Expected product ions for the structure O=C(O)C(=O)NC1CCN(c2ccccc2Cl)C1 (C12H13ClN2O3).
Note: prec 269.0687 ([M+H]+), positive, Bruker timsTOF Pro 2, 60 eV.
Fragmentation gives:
74.016 6 C6H2+
75.023 12 C6H3+
77.039 19 C6H5+
111.000 100 C6H4Cl+
117.058 14 C8H7N+
130.066 18 C9H8N+
138.011 36 C7H5ClN+
140.027 23 C7H7ClN+
143.074 7 C10H9N+
144.082 12 C10H10N+
164.027 6 C9H7ClN+
Collision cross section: 155.6
